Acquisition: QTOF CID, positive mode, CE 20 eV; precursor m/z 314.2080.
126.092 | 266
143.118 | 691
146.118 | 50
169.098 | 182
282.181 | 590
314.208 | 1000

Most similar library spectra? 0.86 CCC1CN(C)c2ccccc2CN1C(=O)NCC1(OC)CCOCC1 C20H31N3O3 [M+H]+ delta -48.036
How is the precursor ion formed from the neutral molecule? [M+H]+
Formulas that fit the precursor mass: C15H27N3O4 (+1.8 ppm), C16H23N7 (-2.5 ppm), C13H24FN7O (-6.1 ppm); 15 CHNOPSFCl formulas within 10 ppm
Molecular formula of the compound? C15H27N3O4
Which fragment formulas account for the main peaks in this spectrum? 282.181 C14H24N3O3+; 143.118 C7H15N2O+; 126.092 C7H12NO+
Which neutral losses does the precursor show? CH4O (methanol) to 282.181
Groups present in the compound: amide, methoxy, urea, piperidine
Which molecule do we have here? 3-(carbamoylmethyl)-N-[2-methoxy-1-(oxolan-2-yl)ethyl]piperidine-1-carboxamide
SMILES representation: COCC(NC(=O)N1CCCC(CC(N)=O)C1)C1CCCO1
